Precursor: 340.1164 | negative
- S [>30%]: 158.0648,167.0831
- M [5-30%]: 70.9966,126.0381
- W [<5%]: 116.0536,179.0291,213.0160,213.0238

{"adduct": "[M-H]-", "neutral_mass": "341.1232", "formula": "C15H23N3O2S2", "precursor_ion": "C15H22N3O2S2-", "rdbe": "6", "smiles": "C(C)c1nc(C)c(C(=O)N2CSCC2C(=O)NC(C)CC)s1", "name": "N-(butan-2-yl)-3-(2-ethyl-4-methyl-1,3-thiazole-5-carbonyl)-1,3-thiazolidine-4-carboxamide", "instrument": "Bruker timsTOF Pro 2", "collision_energy": "40 eV", "ccs": "179.3"}
